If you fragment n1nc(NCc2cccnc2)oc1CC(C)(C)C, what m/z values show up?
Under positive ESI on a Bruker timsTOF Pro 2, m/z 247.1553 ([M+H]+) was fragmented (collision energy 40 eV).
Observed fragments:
65.0387 2, 79.0420 8, 80.0496 4, 92.0498 26, 93.0577 100
105.0454 2, 107.0610 10, 108.0684 5, 132.0561 2, 135.0558 56
149.0825 4, 150.0671 2
CCS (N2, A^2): 167.8
